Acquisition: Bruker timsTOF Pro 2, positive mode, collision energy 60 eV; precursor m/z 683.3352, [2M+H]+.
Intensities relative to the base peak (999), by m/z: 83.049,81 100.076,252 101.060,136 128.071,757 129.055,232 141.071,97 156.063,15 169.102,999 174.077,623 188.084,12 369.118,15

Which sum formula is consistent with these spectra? C20H23NO4. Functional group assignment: carboxylic acid, amide, benzene ring. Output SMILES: CC1CC(C(=O)NC(C)(C)c2ccc3ccccc3c2)OC1C(=O)O.
